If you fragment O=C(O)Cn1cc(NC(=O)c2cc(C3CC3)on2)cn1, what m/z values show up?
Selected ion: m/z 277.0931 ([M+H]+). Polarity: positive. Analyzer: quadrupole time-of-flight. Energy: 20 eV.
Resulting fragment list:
# LARGE [above 30% of base peak]
231.088	277.093
# MEDIUM [5-30%]
136.040 [C7H6NO2+]	203.092	250.087
# SMALL [below 5%]
152.047 [C6H6N3O2+]	163.063 [C7H7N4O+]	189.079 [C9H9N4O+]	204.076	214.084
Collision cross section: 169.7
